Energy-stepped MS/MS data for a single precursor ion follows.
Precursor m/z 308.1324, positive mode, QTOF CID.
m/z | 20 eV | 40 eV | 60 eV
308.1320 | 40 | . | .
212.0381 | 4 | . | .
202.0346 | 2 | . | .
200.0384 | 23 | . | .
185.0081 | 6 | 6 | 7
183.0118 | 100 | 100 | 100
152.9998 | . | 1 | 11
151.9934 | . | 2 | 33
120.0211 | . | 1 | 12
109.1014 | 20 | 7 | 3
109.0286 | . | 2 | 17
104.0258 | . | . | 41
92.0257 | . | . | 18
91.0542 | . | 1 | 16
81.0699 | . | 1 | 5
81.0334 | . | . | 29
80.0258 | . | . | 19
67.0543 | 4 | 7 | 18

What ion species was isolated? [M+H]+. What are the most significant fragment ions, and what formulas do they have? 200.0384 C8H10NO3S+, 183.0118 C8H7O3S+, 151.9934 C7H4O2S+, 109.1014 C8H13+, 104.0258 C7H4O+, 92.0257 C6H4O+, 91.0542 C7H7+, 81.0334 C5H5O+. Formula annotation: C16H21NO3S. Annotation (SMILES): CS(=O)(=O)c1ccccc1C(=O)NCCC1=CCCCC1.
